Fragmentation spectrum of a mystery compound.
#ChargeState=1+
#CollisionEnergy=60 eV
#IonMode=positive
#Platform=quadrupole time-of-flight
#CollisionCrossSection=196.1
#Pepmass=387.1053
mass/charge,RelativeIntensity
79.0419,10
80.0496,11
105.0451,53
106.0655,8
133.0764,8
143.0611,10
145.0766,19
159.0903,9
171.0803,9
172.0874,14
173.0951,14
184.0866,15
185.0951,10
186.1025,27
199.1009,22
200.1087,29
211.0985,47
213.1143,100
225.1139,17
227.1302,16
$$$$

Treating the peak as [M+H]+ leaves a neutral of 387.1053 - 1.0073 = 386.0980 Da.
Of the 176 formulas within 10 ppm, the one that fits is C19H19ClN4OS (+3.1 ppm, RDBE 12).
Diagnostic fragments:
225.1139 C13H13N4+, loss of C6H7ClOS
213.1143 C12H13N4+, loss of C7H7ClOS
211.0985 C12H11N4+, loss of C7H9ClOS
186.1025 C11H12N3+, loss of C8H8ClNOS
184.0866 C11H10N3+, loss of C8H10ClNOS
145.0766 C9H9N2+, loss of C10H11ClN2OS
105.0451 C6H5N2+, loss of C13H15ClN2OS
Product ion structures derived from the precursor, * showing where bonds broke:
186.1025 *c1nc(-c2ccncc2)nc(C)c1C
184.0866 *c1nc(-c2ccncc2)nc(C)c1C
105.0451 *c1nc(*)c(C)c(C)n1
So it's Cc1nc(-c2ccncc2)nc(N2CCOC(c3ccc(Cl)s3)C2)c1C, which fits C19H19ClN4OS.
